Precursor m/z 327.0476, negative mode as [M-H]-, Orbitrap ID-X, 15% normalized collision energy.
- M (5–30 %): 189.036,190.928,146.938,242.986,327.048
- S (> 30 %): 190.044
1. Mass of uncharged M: 328.0549
2. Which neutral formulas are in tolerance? C9H12F3N4O4P (+0.2 ppm), C16H13ClN4S (-0.2 ppm), C12H18ClFO5S (+0.4 ppm); 47 CHNOPSFCl formulas within 5 ppm
3. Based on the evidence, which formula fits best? C16H13ClN4S
4. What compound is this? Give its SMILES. Clc1ccccc1C1Nn2c(Cc3ccccc3)nnc2S1
